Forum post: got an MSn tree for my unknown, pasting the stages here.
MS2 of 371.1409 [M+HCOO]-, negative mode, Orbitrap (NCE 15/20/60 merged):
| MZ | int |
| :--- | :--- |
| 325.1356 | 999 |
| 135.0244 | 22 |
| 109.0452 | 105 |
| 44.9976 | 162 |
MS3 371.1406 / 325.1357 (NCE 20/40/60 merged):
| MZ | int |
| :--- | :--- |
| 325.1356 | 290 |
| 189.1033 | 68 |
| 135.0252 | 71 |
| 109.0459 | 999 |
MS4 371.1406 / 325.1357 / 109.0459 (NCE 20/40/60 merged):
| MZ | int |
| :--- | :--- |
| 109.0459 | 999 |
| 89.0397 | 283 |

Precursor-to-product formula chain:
C20H20FN2O4-, minus CH2O2 gives C19H18FN2O2-, minus C12H12N2O2 gives C7H6F-
{"formula": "C19H19FN2O2", "smiles": "Cc1ccc(NC(=O)Cc2ccc(F)cc2)cc1N1CCCC1=O"}
